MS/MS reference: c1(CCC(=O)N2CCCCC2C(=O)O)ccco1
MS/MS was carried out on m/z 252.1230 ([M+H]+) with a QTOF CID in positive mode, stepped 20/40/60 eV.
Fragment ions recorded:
dominant (>30%): 81.034 [C5H5O+]; 84.081 [C5H10N+]; 130.087 [C6H12NO2+] | intermediate (5-30%): 206.119 [C12H16NO2+] | minor (<5%): 252.124 [C13H18NO4+]
Ion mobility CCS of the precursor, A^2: 153.6
